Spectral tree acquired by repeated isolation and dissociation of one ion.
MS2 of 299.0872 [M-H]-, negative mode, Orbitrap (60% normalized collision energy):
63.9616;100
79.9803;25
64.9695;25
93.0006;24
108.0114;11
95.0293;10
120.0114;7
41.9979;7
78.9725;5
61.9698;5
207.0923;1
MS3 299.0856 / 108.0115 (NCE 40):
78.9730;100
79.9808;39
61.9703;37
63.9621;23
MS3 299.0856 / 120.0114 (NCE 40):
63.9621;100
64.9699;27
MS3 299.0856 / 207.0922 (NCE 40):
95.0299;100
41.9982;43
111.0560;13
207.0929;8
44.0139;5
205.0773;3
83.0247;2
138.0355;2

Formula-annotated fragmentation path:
C13H16FN2O3S-, minus C11H10FNO gives C2H6NO2S-
Formula: C13H17FN2O3S
Smiles: CCS(=O)(=O)NC1CCN(C(=O)c2ccc(F)cc2)C1
Name: N-[1-(4-FLUOROBENZOYL)PYRROLIDIN-3-YL]ETHANE-1-SULFONAMIDE
